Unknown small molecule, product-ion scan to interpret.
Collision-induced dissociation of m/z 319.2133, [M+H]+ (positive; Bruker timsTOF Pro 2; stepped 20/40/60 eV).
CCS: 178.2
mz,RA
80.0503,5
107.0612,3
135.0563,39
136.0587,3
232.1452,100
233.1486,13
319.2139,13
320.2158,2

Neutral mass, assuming [M+H]+: 319.2133 - 1.0073 = 318.2060 Da.
There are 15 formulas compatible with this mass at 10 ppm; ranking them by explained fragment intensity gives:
C17H26N4O2 +1.4 ppm, 89%
C13H22N10 +9.8 ppm, 89%
C10H23FN10O +6.3 ppm, 66%
C15H25F3N4 +9.1 ppm, 66%
C15H31N2O3P -3.8 ppm, 64%
Candidates C17H26N4O2 and C13H22N10 explain the spectrum equally; C17H26N4O2 is correct (+1.4 ppm, RDBE 7).
Which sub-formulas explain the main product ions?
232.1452 C13H18N3O+, loss of morpholine (C4H9NO)
135.0563 C7H7N2O+, loss of C10H20N2O
107.0612 C6H7N2+, loss of C11H20N2O2
80.0503 C5H6N+, loss of C12H21N3O2
Rough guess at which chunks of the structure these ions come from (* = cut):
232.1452 *CC1CCCCN1C(=O)c1ccc(NC)nc1
135.0563 *C(=O)c1ccc(NC)nc1
107.0612 *c1ccc(NC)nc1
Note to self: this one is CNc1ccc(C(=O)N2CCCCC2CN2CCOCC2)cn1, C17H26N4O2.
